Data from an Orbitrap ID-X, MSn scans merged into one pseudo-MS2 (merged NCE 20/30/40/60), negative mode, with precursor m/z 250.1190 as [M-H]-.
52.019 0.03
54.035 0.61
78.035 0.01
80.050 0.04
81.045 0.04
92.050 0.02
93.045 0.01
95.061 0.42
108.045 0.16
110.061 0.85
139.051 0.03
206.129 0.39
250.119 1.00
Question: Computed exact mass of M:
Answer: 251.1270
Question: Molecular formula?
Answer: C12H17N3O3
Question: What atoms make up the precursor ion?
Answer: C12H16N3O3-
Question: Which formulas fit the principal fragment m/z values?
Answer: 206.129 C11H16N3O-, 110.061 C6H8NO-, 108.045 C6H6NO-, 95.061 C5H7N2-, 54.035 C3H4N-
Question: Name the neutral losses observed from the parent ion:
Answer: CO2 (carbon dioxide) to 206.129
Question: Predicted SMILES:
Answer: Cc1cc(C(=O)N2CCCCC2C(=O)O)n(C)n1
